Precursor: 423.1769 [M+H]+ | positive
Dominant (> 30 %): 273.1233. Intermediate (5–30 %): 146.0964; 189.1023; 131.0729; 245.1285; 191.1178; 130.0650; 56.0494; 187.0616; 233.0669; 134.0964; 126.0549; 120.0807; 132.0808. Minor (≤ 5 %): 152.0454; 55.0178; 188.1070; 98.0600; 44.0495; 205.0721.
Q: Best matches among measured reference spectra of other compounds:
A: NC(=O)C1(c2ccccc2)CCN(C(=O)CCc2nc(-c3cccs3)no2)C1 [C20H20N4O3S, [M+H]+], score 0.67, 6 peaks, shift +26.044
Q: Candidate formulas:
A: C21H22N6O4 (-1.5 ppm), C15H27ClN6O6 (+3.7 ppm), C20H26F4O5 (-4.8 ppm); 91 CHNOPSFCl formulas within 5 ppm
Q: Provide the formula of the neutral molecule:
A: C21H22N6O4
Q: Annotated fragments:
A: 273.1233 C15H17N2O3+, 189.1023 C11H13N2O+, 146.0964 C10H12N+
Q: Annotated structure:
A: Cc1ccc(N2CCN(C(=O)CCC(=O)Nc3ccc4[nH]c(=O)[nH]c4n3)CC2=O)cc1
Q: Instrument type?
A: Orbitrap ID-X, MSn scans merged into one pseudo-MS2
Q: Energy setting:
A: NCE 15/20/40/60 merged
